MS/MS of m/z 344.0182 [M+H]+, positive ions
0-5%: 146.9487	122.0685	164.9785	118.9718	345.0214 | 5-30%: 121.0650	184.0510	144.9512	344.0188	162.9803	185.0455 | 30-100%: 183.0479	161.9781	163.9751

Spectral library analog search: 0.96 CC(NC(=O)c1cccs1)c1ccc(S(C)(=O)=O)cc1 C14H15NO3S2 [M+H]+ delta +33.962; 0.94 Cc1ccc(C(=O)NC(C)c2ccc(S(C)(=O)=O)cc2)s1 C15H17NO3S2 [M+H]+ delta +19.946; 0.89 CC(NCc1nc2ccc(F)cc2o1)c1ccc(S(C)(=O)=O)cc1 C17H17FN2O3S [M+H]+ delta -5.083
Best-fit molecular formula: C14H14ClNO3S2
Which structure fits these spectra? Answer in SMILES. CC(NC(=O)c1ccc(Cl)s1)c1ccc(S(C)(=O)=O)cc1
Name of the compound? 5-chloro-N-[1-(4-methanesulfonylphenyl)ethyl]thiophene-2-carboxamide
MS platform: Bruker timsTOF Pro 2
Collision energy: 20 eV
CCS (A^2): 183.3
